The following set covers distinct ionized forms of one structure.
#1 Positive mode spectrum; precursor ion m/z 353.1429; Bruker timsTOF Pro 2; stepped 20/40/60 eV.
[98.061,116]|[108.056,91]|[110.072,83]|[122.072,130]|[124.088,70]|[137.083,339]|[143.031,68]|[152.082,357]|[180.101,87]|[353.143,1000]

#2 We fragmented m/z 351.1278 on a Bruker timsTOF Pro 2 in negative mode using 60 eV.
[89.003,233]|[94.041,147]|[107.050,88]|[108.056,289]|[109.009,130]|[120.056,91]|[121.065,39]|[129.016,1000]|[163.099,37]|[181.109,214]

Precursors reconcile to 352.1356 from 353.1429 as [M+H]+, 352.1351 from 351.1278 as [M-H]-.
- Molecular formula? C16H18F2N4O3
- Note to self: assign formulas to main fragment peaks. from the [M-H]- precursor, 181.109 C8H13N4O-; 129.016 C6H3F2O-; 108.056 C5H6N3-; 94.041 C4H4N3-; 89.003 C6HO-
- Proposed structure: CN(CC1OCCC1c1ncn[nH]1)C(=O)COc1ccc(F)cc1F
- What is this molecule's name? 2-(2,4-difluorophenoxy)-N-methyl-N-{[(2S,3S)-3-(1H-1,2,4-triazol-5-yl)oxolan-2-yl]methyl}acetamide
